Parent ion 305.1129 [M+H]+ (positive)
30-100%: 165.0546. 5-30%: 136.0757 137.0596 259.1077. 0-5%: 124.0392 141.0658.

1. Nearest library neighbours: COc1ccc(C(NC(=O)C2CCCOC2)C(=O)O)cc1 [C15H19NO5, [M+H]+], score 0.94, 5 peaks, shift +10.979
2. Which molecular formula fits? C15H16N2O5
3. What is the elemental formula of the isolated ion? C15H17N2O5+
4. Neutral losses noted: CH2O2 (formic acid (or H2O + CO)) to 259.1077
5. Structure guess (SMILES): COc1ccc(C(NC(=O)Cc2cc(C)on2)C(=O)O)cc1
6. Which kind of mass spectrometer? Orbitrap ID-X
7. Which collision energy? NCE 20
